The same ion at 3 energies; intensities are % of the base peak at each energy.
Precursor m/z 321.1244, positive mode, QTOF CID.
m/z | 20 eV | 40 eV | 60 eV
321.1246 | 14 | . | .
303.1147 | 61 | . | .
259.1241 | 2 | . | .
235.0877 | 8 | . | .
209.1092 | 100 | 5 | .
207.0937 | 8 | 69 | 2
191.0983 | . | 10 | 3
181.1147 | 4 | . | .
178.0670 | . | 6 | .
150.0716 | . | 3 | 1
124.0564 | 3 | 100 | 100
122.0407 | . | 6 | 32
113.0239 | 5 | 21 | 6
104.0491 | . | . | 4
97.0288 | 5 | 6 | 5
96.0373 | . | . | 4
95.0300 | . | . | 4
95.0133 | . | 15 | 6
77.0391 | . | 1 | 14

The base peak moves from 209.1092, C11H14FN2O+, at the lowest energy to 124.0564, C7H7FN+, at the highest.
Q: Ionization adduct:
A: [M+H]+
Q: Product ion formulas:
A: 303.1147 C16H16FN2O3+; 209.1092 C11H14FN2O+; 207.0937 C11H12FN2O+; 124.0564 C7H7FN+; 122.0407 C7H5FN+; 77.0391 C6H5+
Q: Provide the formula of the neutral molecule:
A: C16H17FN2O4
Q: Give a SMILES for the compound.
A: CN(C(=O)C1(C(=O)O)CC1)C1CCN(c2ccccc2F)C1=O
Q: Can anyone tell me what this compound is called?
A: 1-{[1-(2-fluorophenyl)-2-oxopyrrolidin-3-yl](methyl)carbamoyl}cyclopropane-1-carboxylic acid
